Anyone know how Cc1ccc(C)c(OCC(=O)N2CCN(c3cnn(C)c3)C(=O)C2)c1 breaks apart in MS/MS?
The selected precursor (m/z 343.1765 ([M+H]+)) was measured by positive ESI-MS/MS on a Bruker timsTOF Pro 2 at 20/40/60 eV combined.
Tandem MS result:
#mass/charge|Relative intensity|annotation
343.1771|999|C18H23N4O3+
179.0933|982|C8H11N4O+
124.0509|281|C5H6N3O+
135.0808|228|C9H11O+
193.1092|223|C9H13N4O+
105.0700|139|C8H9+
165.1142|136|C8H13N4+
110.0718|131|C5H8N3+
181.1083|93|C8H13N4O+
152.0823|84|C7H10N3O+
122.0719|84|C6H8N3+
95.0605|80|C5H7N2+
